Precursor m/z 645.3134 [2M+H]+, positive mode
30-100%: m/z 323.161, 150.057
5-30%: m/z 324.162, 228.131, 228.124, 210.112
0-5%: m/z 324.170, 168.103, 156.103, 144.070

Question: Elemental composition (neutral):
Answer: C16H22N2O5
Question: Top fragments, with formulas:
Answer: 323.161 C16H23N2O5+; 228.124 C11H18NO4+; 150.057 C8H8NO2+
Question: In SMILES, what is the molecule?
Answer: C1COCCC1N(CCC(=O)O)C(=O)CCn1ccccc1=O
Question: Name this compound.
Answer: 3-[N-(oxan-4-yl)-3-(2-oxo-1,2-dihydropyridin-1-yl)propanamido]propanoic acid
Question: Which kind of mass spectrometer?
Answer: Bruker timsTOF Pro 2
Question: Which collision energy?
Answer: 40 eV
Question: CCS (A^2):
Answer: 243.1
